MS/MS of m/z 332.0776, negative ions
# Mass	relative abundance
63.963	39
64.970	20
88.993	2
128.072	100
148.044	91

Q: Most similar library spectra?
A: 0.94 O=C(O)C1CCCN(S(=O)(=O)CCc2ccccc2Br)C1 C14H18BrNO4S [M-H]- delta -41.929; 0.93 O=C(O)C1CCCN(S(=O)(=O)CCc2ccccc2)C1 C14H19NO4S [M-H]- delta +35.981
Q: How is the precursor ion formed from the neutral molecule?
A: [M-H]-
Q: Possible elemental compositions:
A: C14H17F2NO4S (+0.7 ppm), C9H18ClF2N5O2S (+3.3 ppm), C10H17F2NO9 (-6.8 ppm); 71 CHNOPSFCl formulas within 10 ppm
Q: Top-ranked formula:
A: C14H17F2NO4S
Q: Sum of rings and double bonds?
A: 6
Q: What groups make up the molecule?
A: carboxylic acid; sulfonamide; benzene ring; piperidine; aryl fluoride
Q: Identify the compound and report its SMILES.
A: c1ccc(F)c(CCS(=O)(=O)N2CCCC(C(=O)O)C2)c1F
Q: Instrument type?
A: Bruker timsTOF Pro 2
Q: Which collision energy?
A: 40 eV
Q: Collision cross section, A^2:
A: 170.2
